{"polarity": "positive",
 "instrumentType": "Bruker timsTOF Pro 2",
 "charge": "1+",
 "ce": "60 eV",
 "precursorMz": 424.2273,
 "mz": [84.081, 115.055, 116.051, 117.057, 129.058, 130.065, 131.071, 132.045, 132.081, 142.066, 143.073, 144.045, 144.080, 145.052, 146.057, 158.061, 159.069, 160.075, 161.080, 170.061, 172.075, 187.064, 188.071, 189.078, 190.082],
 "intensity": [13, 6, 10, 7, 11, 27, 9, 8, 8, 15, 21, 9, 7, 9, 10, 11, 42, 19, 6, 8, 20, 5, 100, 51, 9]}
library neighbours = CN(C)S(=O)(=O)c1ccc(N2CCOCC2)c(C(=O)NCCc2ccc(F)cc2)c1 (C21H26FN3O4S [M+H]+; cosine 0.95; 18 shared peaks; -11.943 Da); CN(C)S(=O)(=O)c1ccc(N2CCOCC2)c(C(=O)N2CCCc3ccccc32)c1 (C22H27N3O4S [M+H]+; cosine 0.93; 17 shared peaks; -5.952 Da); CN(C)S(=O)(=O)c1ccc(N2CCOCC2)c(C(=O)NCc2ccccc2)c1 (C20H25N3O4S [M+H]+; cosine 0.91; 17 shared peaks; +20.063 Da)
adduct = [M+H]+
neutral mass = 423.2192
formula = C21H33N3O4S
precursor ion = C21H34N3O4S+
diagnostic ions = 84.081 = tetrahydropyridinium (piperidine type)
groups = amide; aniline nitrogen; sulfonamide; benzene ring; piperidine; morpholine
smiles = CCC(C)(C)NC(=O)c1cc(S(=O)(=O)N2CCCCC2)ccc1N1CCOCC1
